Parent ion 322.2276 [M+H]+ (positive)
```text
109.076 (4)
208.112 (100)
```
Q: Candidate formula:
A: C21H27N3
Q: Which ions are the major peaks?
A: 208.112 C15H14N+
Q: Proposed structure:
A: CCn1c2ccccc2c2cc(CNCC3CCNCC3)ccc21
Q: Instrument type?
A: Orbitrap ID-X
Q: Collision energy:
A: 20% (normalized)
